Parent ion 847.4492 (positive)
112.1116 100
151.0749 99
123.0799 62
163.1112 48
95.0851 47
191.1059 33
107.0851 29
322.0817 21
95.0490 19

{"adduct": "[M+H]+", "formula": "C46H62N4O11", "fragments": "112.1116 C7H14N+; 107.0851 C8H11+; 95.0851 C7H11+", "groups": "ester; lactam; ketone; phenol; alcohol; methoxy; tertiary amine", "smiles": "COC1C=COC2(C)Oc3c(C)c(O)c4c(c3C2=O)C2=NC3(CCN(CC(C)C)CC3)NC2=C(NC(=O)C(C)=CC=CC(C)C(O)C(C)C(O)C(C)C(OC(C)=O)C1C)C4=O", "name": "Rifabutin", "instrument": "Orbitrap ID-X", "collision_energy": "NCE 30"}
